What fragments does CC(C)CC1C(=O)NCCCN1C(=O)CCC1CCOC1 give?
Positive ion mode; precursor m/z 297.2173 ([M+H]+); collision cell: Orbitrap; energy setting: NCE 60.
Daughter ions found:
m/z (Th)	rel_int	label
44.0493	52	C2H6N+
55.0540	11	C4H7+
79.0539	11	C6H7+
81.0695	39	C6H9+
83.0488	100	C5H7O+
86.0597	13	C4H8NO+
96.0804	9	C6H10N+
109.0644	15	C7H9O+
110.0961	35	C7H12N+
118.0522	9	C7H6N2+
126.1273	12	C8H16N+
127.0750	8	C7H11O2+
128.1066	43	C7H14NO+
138.0911	12	C8H12NO+
156.1015	63	C8H14NO2+
184.1330	35	C10H18NO2+
